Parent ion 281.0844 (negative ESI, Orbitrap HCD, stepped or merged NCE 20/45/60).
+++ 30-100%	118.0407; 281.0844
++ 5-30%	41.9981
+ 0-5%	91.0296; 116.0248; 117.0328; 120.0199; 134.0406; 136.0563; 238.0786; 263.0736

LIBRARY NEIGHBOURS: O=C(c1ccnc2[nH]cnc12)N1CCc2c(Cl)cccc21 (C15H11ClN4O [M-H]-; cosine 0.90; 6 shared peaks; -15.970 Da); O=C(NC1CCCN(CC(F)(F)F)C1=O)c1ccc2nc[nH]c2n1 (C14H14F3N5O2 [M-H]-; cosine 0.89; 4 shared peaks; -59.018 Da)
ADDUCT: [M-H]-
FORMULA: C15H11FN4O
FRAGMENTS: 134.0406 C8H5FN-, 118.0407 C6H4N3-, 117.0328 C6H3N3-, 41.9981 CNO-
RDBE: 12
SMILES: O=C(c1ccnc2nc[nH]c12)N1CCc2ccc(F)cc21
